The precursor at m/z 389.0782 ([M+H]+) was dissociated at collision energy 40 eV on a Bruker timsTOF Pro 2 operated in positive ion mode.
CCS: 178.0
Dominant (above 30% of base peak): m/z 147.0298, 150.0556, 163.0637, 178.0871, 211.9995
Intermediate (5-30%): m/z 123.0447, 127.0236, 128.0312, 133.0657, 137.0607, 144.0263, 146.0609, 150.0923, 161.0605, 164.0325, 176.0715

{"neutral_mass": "388.0705", "precursor_ion": "C16H16F3N2O4S+", "formula": "C16H15F3N2O4S", "groups": "methoxy, aniline nitrogen, sulfonamide, benzene ring, pyridine, trifluoromethyl", "smiles": "COc1ccc2c(c1)N(S(=O)(=O)c1ccc(C(F)(F)F)nc1)CC(C)O2"}
